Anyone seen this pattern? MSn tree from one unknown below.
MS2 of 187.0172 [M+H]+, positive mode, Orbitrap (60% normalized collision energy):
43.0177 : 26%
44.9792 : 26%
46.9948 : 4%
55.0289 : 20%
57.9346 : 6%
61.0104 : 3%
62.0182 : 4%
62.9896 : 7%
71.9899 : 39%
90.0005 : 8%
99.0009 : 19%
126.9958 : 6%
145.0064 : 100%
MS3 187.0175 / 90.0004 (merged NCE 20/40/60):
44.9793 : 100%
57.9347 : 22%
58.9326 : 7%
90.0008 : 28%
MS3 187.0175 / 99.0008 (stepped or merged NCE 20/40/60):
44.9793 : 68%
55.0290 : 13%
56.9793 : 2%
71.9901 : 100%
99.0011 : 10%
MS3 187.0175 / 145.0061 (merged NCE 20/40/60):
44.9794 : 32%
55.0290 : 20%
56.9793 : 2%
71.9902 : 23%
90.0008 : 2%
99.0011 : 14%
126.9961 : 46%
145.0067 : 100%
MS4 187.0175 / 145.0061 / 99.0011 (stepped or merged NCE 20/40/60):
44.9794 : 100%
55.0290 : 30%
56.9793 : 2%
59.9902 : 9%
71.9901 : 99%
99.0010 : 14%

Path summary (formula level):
C6H7N2O3S+, minus C3H4O3 gives C3H3N2S+
C6H7N2O3S+, minus C2H2O gives C4H5N2O2S+, minus CH2O2 gives C3H3N2S+
FORMULA	C6H6N2O3S
SMILES	c1(C(=O)O)csc(NC(C)=O)n1
